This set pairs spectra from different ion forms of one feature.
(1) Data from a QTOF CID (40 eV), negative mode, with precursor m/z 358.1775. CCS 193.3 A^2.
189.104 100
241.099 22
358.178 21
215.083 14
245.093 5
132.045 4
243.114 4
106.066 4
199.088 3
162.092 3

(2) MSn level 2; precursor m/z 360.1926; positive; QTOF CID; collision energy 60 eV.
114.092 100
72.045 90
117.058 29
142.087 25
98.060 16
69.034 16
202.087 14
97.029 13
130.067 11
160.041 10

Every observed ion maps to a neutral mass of 359.1848 from 358.1775 as [M-H]-; 359.1853 from 360.1926 as [M+H]+.
Q: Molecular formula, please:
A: C19H25N3O4
Q: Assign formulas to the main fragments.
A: from the [M-H]- precursor, 245.093 C13H13N2O3-, 241.099 C14H13N2O2-, 215.083 C12H11N2O2-, 189.104 C11H13N2O-, 132.045 C8H6NO-
Q: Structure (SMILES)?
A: N(C)(C)C(=O)C1CCC(C(=O)Nc2cc(C(=O)NC3CC3)ccc2C)O1
